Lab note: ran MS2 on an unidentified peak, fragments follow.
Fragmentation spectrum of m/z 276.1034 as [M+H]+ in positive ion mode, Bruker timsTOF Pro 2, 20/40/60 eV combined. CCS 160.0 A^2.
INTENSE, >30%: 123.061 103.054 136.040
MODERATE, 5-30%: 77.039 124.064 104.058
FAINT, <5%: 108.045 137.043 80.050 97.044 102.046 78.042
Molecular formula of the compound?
C15H14FNO3
Functional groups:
ester; benzene ring; pyridine; aryl fluoride
Identify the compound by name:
2-(4-fluorophenyl)ethyl 6-methyl-2-oxo-1,2-dihydropyridine-3-carboxylate
2D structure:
O=c1[nH]c(C)ccc1C(=O)OCCc1ccc(F)cc1
